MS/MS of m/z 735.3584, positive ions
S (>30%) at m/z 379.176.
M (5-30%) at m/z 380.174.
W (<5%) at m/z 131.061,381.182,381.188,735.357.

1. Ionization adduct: [2M+Na]+
2. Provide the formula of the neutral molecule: C19H24N4O3
3. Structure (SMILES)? CN(Cc1ccco1)C(=O)C1CCC(=O)N(C2CC2)C1c1nccn1C
4. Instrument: Bruker timsTOF Pro 2
5. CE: 20/40/60 eV combined
6. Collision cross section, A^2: 263.6
